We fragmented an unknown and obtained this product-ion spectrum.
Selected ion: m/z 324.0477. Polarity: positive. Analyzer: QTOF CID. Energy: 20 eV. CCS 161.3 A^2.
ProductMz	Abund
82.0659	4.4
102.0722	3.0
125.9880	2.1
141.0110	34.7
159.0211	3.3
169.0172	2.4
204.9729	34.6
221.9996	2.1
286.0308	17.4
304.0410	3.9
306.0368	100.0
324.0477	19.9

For [M+H]+ the neutral molecule weighs 324.0477 - 1.0073 = 323.0404.
Accurate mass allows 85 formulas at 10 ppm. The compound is C12H15ClFNO4S (+3.1 ppm, 5 rings plus double bonds).
Fragments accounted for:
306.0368 C12H14ClFNO3S+, loss of water (H2O)
304.0410 C12H15ClNO4S+, loss of hydrogen fluoride (FH)
102.0722 C5H9FN+, loss of C7H7ClO4S
82.0659 C5H8N+, loss of C7H8ClFO4S
Spectrum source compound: COc1ccc(Cl)c(S(=O)(=O)N2CC(F)CC2CO)c1, C12H15ClFNO4S.
